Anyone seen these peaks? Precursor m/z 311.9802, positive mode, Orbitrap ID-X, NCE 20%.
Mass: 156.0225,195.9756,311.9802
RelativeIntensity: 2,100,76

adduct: [M+H]+
formula: C11H10BrN3OS
precursor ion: C11H11BrN3OS+
smiles: CC(=NNC1=NC(=O)CS1)c1ccc(Br)cc1
